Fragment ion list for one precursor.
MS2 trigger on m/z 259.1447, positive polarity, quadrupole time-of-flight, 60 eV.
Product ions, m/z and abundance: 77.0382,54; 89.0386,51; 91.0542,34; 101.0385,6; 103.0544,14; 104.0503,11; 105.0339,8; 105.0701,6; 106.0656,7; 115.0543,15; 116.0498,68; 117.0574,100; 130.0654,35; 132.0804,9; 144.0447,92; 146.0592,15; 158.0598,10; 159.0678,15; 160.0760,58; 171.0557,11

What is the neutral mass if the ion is [M+H]+? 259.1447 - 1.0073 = 258.1374 Da.
Formula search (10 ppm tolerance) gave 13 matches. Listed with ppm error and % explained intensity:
C6H20FN6O2P +1.9 ppm, 68%
C15H18N2O2 +2.3 ppm, 98%
C10H19ClN6 +5.6 ppm, 46%
C8H15FN8O +8.3 ppm, 88%
Formula C15H18N2O2 matches the most product ion signal (+2.3 ppm, 8 rings plus double bonds).
Fragment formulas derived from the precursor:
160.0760 C10H10NO+, loss of C5H9NO
144.0447 C9H6NO+, loss of C6H13NO
117.0574 C8H7N+, loss of C7H12NO2
116.0498 C8H6N+, loss of C7H13NO2
77.0382 C6H5+, loss of C9H14N2O2; phenyl
Our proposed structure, CCC(C)NC(=O)c1cc(=O)c2ccccc2n1C, matches the formula C15H18N2O2.
